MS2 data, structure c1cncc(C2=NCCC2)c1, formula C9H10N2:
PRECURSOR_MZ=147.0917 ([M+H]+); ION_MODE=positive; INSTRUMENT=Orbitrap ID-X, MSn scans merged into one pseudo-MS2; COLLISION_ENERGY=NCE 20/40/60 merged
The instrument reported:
"ProductMz","Relative intensity"
"51.023","27"
"78.034","17"
"104.049","17"
"105.044","22"
"118.065","7"
"130.065","8"
"147.091","100"
